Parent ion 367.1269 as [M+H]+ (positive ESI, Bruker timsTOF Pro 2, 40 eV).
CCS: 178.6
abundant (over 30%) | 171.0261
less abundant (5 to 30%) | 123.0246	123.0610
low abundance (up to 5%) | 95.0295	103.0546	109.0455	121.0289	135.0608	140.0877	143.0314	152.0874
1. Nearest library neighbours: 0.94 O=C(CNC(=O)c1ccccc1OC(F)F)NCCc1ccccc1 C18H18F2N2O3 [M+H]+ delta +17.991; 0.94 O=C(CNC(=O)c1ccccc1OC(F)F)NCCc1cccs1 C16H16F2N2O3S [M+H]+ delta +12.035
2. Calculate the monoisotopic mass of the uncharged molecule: 366.1191
3. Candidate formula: C18H17F3N2O3
4. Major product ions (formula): 123.0610 C8H8F+, 123.0246 C7H4FO+, 103.0546 C8H7+, 95.0295 C6H4F+
5. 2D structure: C(Cc1ccc(F)cc1)NC(=O)CNC(=O)c1ccccc1OC(F)F
